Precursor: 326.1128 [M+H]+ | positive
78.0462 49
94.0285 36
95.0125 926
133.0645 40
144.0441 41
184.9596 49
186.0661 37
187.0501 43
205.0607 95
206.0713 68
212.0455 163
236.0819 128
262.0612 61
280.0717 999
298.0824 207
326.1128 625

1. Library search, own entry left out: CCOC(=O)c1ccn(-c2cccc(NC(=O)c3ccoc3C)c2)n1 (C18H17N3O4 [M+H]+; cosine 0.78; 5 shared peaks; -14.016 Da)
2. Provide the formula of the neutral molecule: C17H15N3O4
3. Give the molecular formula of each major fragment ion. 298.0824 C15H12N3O4+, 280.0717 C15H10N3O3+, 262.0612 C15H8N3O2+, 236.0819 C14H10N3O+, 212.0455 C11H6N3O2+, 206.0713 C13H8N3+, 95.0125 C5H3O2+, 78.0462 C6H6+
4. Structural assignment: CCOC(=O)c1cnn(-c2ccccc2)c1NC(=O)c1ccco1
5. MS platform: Orbitrap ID-X, MSn scans merged into one pseudo-MS2
6. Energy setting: stepped or merged NCE 20/30/40/45/60
